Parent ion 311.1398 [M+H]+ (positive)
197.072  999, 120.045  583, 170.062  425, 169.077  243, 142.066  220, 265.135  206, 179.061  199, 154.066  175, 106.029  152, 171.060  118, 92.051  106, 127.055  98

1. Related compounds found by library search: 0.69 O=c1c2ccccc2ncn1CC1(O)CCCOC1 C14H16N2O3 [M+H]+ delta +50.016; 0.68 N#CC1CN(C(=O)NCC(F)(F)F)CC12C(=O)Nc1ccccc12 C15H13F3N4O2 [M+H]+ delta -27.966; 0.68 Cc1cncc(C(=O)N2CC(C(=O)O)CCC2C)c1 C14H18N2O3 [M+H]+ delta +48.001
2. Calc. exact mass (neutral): 310.1317
3. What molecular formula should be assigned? C18H18N2O3
4. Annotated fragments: 265.135 C17H17N2O+; 197.072 C12H9N2O+; 179.061 C12H7N2+; 170.062 C11H8NO+; 169.077 C11H9N2+; 154.066 C11H8N+; 142.066 C10H8N+; 120.045 C7H6NO+
5. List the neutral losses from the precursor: CH2O2 (formic acid (or H2O + CO)) to 265.135
6. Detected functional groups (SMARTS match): carboxylic acid, amide, benzene ring, pyridine
7. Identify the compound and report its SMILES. O=C(O)c1cc(C(=O)N(CC2CCC2)c2ccccc2)ccn1
8. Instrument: Bruker timsTOF Pro 2
9. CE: 40 eV
10. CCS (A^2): 176.6
